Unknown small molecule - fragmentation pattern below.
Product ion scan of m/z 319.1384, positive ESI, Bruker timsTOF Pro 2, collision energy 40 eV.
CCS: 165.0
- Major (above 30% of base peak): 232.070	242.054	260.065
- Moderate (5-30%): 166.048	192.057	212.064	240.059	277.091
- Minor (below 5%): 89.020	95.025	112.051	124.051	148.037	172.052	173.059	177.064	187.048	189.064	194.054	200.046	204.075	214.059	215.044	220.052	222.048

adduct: [M+H]+
neutral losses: C3H6 (propene) to 277.091
formula: C13H17F3N4O2
smiles: CC(C)Oc1nccnc1N1CC(C(N)=O)C(C(F)(F)F)C1
